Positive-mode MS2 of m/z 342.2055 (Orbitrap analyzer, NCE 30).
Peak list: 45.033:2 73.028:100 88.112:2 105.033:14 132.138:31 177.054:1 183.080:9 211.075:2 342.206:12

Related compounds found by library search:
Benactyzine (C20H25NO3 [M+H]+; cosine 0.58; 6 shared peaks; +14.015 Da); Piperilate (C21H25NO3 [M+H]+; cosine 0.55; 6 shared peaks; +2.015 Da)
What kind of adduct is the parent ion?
[M]+
Identify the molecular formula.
C21H28NO3+
Peak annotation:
183.080 C13H11O+, 132.138 C7H18NO+, 105.033 C7H5O+, 73.028 C3H5O2+
State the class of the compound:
Benzene and substituted derivatives / Diphenylmethanes
Record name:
Methylbenactyzium
Molecular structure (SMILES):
CC[N+](C)(CC)CCOC(=O)C(O)(c1ccccc1)c1ccccc1
